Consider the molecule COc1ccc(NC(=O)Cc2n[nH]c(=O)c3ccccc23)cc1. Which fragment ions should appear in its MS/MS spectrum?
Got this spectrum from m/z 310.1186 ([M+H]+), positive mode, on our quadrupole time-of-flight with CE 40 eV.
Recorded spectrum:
159.0557 100 C9H7N2O+
103.0544 47
131.0493 14
77.0383 6 C6H5+
131.0611 5 C8H7N2+
187.0511 4 C10H7N2O2+
124.0761 2 C7H10NO+
